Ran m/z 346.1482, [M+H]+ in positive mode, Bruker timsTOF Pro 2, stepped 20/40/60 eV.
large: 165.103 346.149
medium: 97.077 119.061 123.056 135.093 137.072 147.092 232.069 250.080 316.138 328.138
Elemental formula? C17H17F2N5O. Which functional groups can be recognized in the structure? aniline nitrogen; benzene ring; imidazole; pyrimidine; aryl fluoride. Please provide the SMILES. c1(F)cc2c(NC3CCOC3c3nccn3CC)ncnc2cc1F.
